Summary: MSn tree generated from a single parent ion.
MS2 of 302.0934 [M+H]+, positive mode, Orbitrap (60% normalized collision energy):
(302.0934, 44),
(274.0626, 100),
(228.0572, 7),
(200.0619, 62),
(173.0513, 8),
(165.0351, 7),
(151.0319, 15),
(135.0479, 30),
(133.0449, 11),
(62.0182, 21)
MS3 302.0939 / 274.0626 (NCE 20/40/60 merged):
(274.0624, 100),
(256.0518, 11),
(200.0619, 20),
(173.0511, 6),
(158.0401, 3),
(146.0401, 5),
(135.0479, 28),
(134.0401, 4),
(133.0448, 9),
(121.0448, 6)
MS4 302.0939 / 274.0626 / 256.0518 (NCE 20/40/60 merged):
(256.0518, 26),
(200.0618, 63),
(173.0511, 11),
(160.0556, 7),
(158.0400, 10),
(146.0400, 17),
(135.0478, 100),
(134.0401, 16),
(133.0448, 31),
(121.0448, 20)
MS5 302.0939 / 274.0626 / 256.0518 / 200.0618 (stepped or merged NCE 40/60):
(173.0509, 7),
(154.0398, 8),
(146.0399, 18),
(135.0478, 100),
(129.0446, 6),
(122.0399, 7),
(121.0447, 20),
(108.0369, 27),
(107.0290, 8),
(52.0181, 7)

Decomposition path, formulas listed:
C15H13FN3O3+, minus C2H4 gives C13H9FN3O3+, minus H2O gives C13H7FN3O2+, minus C2O2 gives C11H7FN3+
1. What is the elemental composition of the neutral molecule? C15H12FN3O3
2. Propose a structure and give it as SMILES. CCOC(=O)c1cn2cc(-c3ccc(F)cc3)[nH]c(=O)c2n1
3. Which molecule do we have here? ethyl 6-(4-fluorophenyl)-8-oxo-7H,8H-imidazo[1,2-a]pyrazine-2-carboxylate
